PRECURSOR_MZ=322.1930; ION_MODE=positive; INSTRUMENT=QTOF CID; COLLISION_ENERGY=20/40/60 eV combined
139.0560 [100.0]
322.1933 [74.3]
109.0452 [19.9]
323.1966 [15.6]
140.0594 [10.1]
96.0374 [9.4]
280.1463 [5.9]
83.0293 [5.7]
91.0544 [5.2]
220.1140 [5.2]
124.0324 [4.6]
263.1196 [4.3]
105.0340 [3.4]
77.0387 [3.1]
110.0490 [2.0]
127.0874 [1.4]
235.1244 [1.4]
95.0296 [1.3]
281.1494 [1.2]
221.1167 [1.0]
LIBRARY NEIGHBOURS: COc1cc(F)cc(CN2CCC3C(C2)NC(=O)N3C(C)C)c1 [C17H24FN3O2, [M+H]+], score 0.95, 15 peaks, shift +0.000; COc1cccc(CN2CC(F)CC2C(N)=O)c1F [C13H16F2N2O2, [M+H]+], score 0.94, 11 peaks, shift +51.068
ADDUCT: [M+H]+
FORMULA: C17H24FN3O2
FRAGMENTS: 280.1463 C14H19FN3O2+; 139.0560 C8H8FO+; 109.0452 C7H6F+; 96.0374 C6H5F+; 83.0293 C5H4F+
NEUTRAL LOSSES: C3H6 (propene) to 280.1463
SMILES: COc1cccc(CN2CCC3C(C2)NC(=O)N3C(C)C)c1F
